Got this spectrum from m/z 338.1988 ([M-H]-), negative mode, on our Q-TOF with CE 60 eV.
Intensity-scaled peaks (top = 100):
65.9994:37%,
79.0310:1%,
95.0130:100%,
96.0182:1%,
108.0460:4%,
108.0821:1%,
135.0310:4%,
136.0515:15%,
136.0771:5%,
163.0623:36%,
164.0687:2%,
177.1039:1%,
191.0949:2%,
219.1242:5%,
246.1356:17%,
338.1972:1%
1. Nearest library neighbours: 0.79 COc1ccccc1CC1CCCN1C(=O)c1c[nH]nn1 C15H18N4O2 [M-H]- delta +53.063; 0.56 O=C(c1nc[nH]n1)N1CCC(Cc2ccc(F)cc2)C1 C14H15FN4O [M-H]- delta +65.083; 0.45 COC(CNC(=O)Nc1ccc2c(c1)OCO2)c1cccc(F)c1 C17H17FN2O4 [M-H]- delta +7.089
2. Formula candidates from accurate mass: C11H27ClFN9 (-0.4 ppm), C19H25N5O (+0.5 ppm), C16H31F2NO2S (+5.1 ppm), C13H27F2N5O3 (-6.2 ppm); 22 CHNOPSFCl formulas within 10 ppm
3. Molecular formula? C19H25N5O
4. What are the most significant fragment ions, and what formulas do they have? 246.1356 C12H16N5O-; 163.0623 C7H7N4O-; 95.0130 C3HN3O-
5. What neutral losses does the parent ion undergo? C7H8 (toluene) to 246.1356
6. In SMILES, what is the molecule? O=C(c1c[nH]nn1)N1CCCC1C1CCN(Cc2ccccc2)CC1
7. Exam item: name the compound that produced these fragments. 1-benzyl-4-[1-(1H-1,2,3-triazole-4-carbonyl)pyrrolidin-2-yl]piperidine
